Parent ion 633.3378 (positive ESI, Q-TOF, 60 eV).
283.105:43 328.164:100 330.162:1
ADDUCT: [2M+Na]+
FORMULA: C16H23N3O3
NAME: 1-[3-(4-hydroxy-3,3-dimethylpyrrolidine-1-carbonyl)phenyl]-3,3-dimethylurea
SMILES: CN(C)C(=O)Nc1cccc(C(=O)N2CC(O)C(C)(C)C2)c1
